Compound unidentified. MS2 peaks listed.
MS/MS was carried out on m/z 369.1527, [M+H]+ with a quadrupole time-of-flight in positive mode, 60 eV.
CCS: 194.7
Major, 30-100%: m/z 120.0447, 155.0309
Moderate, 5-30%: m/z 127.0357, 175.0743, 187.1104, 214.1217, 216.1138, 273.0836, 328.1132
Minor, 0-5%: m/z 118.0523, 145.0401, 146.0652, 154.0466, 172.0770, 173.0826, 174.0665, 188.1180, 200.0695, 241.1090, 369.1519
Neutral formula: C20H18F2N4O
Compound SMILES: c1(-c2nnc3n2CCCC3)ccc(NC(=O)c2c(F)cc(C)cc2F)cc1
What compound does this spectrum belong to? 2,6-difluoro-4-methyl-N-(4-{5H,6H,7H,8H-[1,2,4]triazolo[4,3-a]pyridin-3-yl}phenyl)benzamide
